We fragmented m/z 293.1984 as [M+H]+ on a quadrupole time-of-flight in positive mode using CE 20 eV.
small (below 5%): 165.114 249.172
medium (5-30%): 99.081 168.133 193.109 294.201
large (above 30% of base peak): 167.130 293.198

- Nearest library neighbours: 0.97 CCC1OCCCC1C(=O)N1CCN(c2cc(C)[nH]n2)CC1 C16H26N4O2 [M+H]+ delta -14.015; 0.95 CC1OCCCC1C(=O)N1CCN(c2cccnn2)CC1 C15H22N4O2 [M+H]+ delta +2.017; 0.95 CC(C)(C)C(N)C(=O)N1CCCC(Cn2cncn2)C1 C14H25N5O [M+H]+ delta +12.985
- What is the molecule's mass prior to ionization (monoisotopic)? 292.1899
- Which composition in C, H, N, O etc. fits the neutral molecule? C15H24N4O2
- Best-matching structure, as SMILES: N1(C(=O)C2CCCOC2C)CCN(c2cc(C)[nH]n2)CC1
